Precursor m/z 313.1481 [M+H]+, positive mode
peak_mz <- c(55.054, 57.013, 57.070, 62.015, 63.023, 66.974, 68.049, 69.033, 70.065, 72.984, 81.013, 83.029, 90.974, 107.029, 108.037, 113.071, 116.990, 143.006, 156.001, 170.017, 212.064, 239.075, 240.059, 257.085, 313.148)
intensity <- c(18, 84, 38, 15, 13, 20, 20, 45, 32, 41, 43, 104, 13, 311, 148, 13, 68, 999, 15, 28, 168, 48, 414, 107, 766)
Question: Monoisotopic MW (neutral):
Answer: 312.1405
Question: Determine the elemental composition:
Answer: C16H22ClFN2O
Question: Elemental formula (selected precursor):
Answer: C16H23ClFN2O+
Question: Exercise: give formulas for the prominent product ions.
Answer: 240.059 C12H12ClFNO+, 143.006 C7H5ClF+, 107.029 C7H4F+
Question: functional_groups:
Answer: amide; tertiary amine; benzene ring; pyrrolidine; aryl fluoride; aryl chloride
Question: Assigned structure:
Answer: CC(C)(C)NC(=O)C1CCN(Cc2c(F)cccc2Cl)C1
Question: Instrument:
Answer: Orbitrap ID-X, MSn scans merged into one pseudo-MS2
Question: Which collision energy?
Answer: NCE 20/40/45/60 merged
